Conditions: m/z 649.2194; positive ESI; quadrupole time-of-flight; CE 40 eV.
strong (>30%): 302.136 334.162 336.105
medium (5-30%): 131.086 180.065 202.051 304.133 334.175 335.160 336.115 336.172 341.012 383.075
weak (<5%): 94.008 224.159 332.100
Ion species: [2M+Na]+
Anyone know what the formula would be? C15H20FNO3S
In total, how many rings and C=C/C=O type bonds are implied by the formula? 6
Substructures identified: methoxy; sulfonamide; benzene ring; aryl fluoride
Q: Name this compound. N-(5-fluoro-2,3-dihydro-1H-inden-1-yl)-1-(methoxymethyl)cyclobutane-1-sulfonamide
Best-matching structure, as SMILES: COCC1(S(=O)(=O)NC2CCc3cc(F)ccc32)CCC1
